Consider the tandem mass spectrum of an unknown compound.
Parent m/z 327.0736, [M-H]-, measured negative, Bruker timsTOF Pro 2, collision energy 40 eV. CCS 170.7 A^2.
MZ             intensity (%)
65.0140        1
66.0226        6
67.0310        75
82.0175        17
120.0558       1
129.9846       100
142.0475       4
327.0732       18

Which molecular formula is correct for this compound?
C13H14F2N4O2S
Inferred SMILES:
O=S(=O)(NC1CCN(c2ccc(F)cc2F)C1)c1cn[nH]c1
